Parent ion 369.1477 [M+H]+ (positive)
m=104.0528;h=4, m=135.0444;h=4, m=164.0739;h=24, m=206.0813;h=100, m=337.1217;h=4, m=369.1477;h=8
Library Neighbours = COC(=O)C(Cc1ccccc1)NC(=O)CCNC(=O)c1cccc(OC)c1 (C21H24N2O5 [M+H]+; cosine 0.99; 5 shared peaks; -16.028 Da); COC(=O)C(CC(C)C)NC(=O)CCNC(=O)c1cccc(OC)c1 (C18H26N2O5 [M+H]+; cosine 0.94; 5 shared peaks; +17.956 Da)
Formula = C17H24N2O5S
Name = methyl N-((3-methoxyphenyl)carbonyl)-beta-alanylmethioninate
Smiles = COC(=O)C(CCSC)NC(=O)CCNC(=O)c1cccc(OC)c1
Instrument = Orbitrap ID-X
Collision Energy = NCE 15%
